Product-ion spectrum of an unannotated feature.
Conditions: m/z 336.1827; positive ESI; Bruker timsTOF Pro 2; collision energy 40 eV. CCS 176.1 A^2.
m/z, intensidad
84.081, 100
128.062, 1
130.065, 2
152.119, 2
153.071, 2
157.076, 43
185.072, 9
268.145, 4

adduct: [M+H]+
diagnostic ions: 84.081 = tetrahydropyridinium (piperidine type)
formula: C19H21N5O
rdbe: 12
groups: amide, benzene ring, piperidine, pyrazole
smiles: O=C(Cc1ccc(-n2cccn2)cc1)N1CCCC(n2cccn2)C1
